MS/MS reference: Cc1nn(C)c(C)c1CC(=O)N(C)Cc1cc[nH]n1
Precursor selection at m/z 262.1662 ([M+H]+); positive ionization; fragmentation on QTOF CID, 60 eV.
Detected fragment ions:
**large (> 30 %)** 123.092 / 81.046
**medium (5–30 %)** 82.066
**small (≤ 5 %)** 80.051 / 68.051 / 109.076 / 96.082 / 94.066
CCS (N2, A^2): 163.7
